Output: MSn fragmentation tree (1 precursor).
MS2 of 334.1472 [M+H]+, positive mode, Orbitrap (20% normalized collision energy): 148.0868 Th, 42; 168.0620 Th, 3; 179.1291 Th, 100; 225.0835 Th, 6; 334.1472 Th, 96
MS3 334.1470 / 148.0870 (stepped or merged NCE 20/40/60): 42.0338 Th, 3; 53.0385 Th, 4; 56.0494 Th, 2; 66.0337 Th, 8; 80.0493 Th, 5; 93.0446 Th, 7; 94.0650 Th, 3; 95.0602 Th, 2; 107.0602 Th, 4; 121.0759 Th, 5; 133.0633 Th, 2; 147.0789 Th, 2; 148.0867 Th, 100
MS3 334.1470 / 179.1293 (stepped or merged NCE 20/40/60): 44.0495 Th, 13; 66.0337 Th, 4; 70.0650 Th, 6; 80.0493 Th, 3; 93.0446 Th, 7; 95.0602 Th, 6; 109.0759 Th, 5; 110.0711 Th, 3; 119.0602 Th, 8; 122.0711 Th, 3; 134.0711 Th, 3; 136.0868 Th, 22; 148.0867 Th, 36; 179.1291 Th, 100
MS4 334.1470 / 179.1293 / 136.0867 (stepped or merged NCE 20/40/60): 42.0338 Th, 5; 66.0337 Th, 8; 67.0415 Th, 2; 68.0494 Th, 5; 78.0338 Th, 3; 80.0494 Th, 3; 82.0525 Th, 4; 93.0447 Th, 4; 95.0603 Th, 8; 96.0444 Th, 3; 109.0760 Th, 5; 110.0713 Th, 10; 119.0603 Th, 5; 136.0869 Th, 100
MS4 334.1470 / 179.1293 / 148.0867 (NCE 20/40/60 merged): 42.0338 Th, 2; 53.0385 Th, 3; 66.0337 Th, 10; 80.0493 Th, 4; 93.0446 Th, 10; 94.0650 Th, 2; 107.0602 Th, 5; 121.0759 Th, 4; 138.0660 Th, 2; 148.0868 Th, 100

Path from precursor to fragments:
C16H18F2N5O+, minus C8H8F2N2O gives C8H10N3+
C16H18F2N5O+, minus C7H3F2NO gives C9H15N4+, minus C2H5N gives C7H10N3+
C16H18F2N5O+, minus C7H3F2NO gives C9H15N4+, minus CH5N gives C8H10N3+
{"formula": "C16H17F2N5O", "smiles": "Cc1ccc(N2CC(N(C)C(=O)Nc3c(F)cccc3F)C2)nn1"}
